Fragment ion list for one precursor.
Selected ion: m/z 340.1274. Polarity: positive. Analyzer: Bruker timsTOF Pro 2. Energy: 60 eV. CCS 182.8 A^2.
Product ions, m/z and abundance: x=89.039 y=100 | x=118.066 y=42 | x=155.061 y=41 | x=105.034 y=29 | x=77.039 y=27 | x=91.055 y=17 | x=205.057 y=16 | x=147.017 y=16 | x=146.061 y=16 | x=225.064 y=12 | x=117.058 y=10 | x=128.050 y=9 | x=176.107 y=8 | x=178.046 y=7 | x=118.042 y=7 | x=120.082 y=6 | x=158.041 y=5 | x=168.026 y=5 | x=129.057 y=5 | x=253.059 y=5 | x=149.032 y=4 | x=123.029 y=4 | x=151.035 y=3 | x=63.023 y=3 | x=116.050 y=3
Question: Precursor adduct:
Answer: [M+H]+
Question: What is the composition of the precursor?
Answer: C16H17F3N3O2+
Question: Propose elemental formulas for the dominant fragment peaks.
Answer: 155.061 C10H7N2+, 118.066 C8H8N+, 105.034 C7H5O+, 89.039 C7H5+, 77.039 C6H5+
Question: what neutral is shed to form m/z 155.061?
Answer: C6H10F3NO2
Question: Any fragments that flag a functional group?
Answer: 105.034 = benzoyl; 77.039 = phenyl
Question: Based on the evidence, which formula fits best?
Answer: C16H16F3N3O2
Question: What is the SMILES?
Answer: O=C(c1ccc(Cn2ccc(C(F)(F)F)n2)cc1)N1CC(CO)C1
